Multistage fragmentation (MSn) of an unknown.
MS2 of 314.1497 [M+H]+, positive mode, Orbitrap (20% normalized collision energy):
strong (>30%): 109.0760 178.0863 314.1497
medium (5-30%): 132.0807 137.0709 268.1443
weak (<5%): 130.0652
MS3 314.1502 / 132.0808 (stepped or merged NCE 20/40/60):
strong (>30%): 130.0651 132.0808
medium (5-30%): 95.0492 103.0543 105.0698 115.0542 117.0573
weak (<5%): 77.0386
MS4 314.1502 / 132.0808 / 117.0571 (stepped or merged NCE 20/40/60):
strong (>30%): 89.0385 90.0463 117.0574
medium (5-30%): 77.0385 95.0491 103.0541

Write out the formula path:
C17H20N3O3+, minus C8H10N2O3 gives C9H10N+, minus CH3 gives C8H7N+
Formula: C17H19N3O3
Smiles: Cc1n[nH]c(C)c1CC(=O)N1Cc2ccccc2C(C(=O)O)C1
